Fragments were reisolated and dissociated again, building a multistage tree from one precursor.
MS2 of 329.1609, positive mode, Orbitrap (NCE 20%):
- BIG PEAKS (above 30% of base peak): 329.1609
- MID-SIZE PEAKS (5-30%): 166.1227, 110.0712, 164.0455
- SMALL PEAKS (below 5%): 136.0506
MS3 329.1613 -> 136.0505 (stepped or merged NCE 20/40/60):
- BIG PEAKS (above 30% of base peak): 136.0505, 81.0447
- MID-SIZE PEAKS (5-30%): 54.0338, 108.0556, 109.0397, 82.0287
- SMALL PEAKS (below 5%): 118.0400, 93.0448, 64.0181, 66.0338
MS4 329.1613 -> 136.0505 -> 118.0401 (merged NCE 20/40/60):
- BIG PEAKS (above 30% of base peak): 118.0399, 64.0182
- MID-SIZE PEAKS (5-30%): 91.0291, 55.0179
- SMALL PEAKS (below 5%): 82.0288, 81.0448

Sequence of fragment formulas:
C17H21N4O3+ -(C11H15NO2)-> C6H6N3O+ -(H2O)-> C6H4N3+
{"adduct": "[M+H]+", "formula": "C17H20N4O3", "smiles": "COc1cccc(CCCN2C(=O)NC(Cc3cnc[nH]3)C2=O)c1"}
